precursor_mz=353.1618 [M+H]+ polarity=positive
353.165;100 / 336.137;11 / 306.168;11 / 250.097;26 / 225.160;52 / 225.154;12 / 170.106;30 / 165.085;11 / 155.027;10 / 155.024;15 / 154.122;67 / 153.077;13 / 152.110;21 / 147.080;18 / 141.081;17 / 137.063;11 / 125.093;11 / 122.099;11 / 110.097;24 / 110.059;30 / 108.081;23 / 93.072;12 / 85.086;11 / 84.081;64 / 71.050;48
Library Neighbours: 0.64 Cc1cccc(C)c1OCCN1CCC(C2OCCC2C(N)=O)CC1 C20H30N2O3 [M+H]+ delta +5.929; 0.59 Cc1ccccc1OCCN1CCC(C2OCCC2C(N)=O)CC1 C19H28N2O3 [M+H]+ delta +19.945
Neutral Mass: 352.1554
Formula: C18H25ClN2O3
Fragments: 225.160 C12H21N2O2+, 154.122 C9H16NO+, 84.081 C5H10N+
Rdbe: 7
Smiles: NC(=O)C1CCOC1C1CCN(CCOc2ccc(Cl)cc2)CC1
Instrument: Bruker timsTOF Pro 2
Collision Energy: 40 eV
Ccs: 191.2
